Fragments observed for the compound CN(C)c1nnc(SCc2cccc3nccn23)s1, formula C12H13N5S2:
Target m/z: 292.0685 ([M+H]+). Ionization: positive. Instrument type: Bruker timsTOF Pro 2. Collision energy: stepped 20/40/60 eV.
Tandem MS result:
large: 131.0609; 132.0687; 163.0330
medium: 130.0445; 292.0692
small: 91.0421; 104.0500; 119.0609; 162.0252; 259.0892
CCS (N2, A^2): 163.9
